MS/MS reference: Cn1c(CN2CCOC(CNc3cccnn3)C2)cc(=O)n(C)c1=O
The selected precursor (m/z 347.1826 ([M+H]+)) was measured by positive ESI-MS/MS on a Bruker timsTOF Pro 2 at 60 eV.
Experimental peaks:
strong (>30%): 108.056 134.072
medium (5-30%): 81.045 107.061 120.057 125.071 150.067 152.082
